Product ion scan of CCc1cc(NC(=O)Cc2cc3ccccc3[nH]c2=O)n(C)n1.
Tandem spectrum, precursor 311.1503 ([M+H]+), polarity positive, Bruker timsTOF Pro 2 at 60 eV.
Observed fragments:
high (> 30 %): 130.066 [C9H8N+], 158.061 [C10H8NO+]
mid (5–30 %): 77.040 [C6H5+], 98.072 [C4H8N3+], 103.055, 111.080, 115.055, 126.103 [C6H12N3+], 128.050 [C9H6N+]
low (≤ 5 %): 96.056 [C4H6N3+], 156.046 [C10H6NO+]
CCS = 176.7
